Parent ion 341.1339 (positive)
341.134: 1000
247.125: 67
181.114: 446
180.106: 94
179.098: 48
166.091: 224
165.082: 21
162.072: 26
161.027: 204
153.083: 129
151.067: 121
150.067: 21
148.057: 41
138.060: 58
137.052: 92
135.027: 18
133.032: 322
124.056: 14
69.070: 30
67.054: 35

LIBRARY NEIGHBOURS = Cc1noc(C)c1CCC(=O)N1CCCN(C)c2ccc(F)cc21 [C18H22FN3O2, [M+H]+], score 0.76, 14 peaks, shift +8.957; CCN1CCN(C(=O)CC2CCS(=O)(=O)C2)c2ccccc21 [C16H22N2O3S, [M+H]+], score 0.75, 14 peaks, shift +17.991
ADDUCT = [M+H]+
FORMULA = C16H21FN2O3S
PRECURSOR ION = C16H22FN2O3S+
FRAGMENTS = 247.125 C14H16FN2O+, 181.114 C10H14FN2+, 179.098 C10H12FN2+, 161.027 C6H9O3S+, 153.083 C8H10FN2+, 151.067 C8H8FN2+, 137.052 C7H6FN2+, 133.032 C5H9O2S+
SMILES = CN1CCCN(C(=O)CC2CCS(=O)(=O)C2)c2cc(F)ccc21
INSTRUMENT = Bruker timsTOF Pro 2
COLLISION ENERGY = stepped 20/40/60 eV
CCS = 170.7
